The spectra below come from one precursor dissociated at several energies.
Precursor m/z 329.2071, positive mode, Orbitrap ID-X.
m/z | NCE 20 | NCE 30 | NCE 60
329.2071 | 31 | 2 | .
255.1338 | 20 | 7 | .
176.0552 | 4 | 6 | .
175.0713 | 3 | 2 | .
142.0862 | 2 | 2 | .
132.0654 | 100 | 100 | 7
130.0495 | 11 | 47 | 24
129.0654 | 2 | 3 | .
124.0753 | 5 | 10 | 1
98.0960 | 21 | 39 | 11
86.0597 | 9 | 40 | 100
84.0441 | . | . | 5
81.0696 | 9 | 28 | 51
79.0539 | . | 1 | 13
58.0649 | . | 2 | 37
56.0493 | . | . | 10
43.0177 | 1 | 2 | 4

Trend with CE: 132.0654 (C5H10NO3+) dominant early, 86.0597 (C4H8NO+) dominant late.
Ion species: [M+H]+
What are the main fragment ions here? 255.1338 C12H19N2O4+; 132.0654 C5H10NO3+; 130.0495 C5H8NO3+; 124.0753 C7H10NO+; 98.0960 C6H12N+; 86.0597 C4H8NO+; 81.0696 C6H9+; 79.0539 C6H7+
Molecular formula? C16H28N2O5
Structure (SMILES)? CCCCOC1CC(NC(=O)N2CCOC(C(=O)O)C2)C1(C)C
